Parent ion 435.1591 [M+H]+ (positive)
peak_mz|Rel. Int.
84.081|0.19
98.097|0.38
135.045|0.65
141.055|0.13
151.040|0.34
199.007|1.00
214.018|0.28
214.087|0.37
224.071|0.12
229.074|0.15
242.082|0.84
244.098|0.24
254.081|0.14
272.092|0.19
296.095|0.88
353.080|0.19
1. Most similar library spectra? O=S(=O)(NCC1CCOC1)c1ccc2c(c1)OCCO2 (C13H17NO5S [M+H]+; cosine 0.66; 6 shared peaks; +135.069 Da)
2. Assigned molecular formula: C21H26N2O6S
3. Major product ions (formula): 296.095 C14H18NO4S+; 242.082 C14H12NO3+; 214.087 C13H12NO2+; 214.018 C8H8NO4S+; 199.007 C8H7O4S+; 151.040 C8H7O3+; 135.045 C8H7O2+; 98.097 C6H12N+
4. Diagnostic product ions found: 135.045 = methylenedioxybenzyl or methoxybenzoyl; 84.081 = tetrahydropyridinium (piperidine type)
5. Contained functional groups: amide; phenol; methoxy; sulfonamide; benzene ring; piperidine
6. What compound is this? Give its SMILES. COc1cc(O)cc(NC(=O)c2ccc(OC)c(S(=O)(=O)N3CCCCC3C)c2)c1
7. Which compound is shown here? N-(3-hydroxy-5-methoxyphenyl)-4-methoxy-3-[(2-methylpiperidin-1-yl)sulfonyl]benzamide
8. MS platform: Bruker timsTOF Pro 2
9. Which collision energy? 40 eV
10. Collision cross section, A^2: 212.9
